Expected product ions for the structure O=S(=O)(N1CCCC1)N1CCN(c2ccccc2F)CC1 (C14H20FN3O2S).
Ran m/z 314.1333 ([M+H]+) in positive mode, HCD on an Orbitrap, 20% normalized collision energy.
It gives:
138.0715/43 "C8H9FN+"
179.0979/1000 "C10H12FN2+"
180.1057/168
243.0598/974 "C10H12FN2O2S+"
314.1331/705 "C14H21FN3O2S+"
